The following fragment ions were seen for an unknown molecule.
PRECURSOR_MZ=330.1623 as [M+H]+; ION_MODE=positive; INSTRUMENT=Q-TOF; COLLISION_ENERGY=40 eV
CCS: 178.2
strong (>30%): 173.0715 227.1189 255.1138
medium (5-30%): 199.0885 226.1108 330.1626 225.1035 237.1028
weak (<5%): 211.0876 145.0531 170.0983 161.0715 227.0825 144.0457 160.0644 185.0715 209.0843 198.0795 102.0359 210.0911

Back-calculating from [M+H]+, 330.1623 - 1.0073 yields a neutral mass of 329.1550 Da.
Mass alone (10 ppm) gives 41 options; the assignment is C18H20FN3O2, error +3.2 ppm, RDBE 10.
Explaining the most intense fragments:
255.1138 C15H15N2O2+, loss of C3H6FN
237.1028 C15H13N2O+, loss of C3H8FNO
173.0715 C10H9N2O+, loss of C8H12FNO
170.0983 C9H13FNO+, loss of C9H8N2O
The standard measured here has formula C18H20FN3O2 and structure C1CN(c2ccc3cccc(O)c3n2)CCC1C(=O)N1CC(F)C1.
